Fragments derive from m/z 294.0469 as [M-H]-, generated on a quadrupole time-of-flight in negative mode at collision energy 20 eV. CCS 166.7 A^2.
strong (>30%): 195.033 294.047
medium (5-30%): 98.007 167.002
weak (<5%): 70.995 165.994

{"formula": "C13H14ClN3OS", "smiles": "CCNc1ccc(Cl)cc1NC(=O)c1scnc1C"}
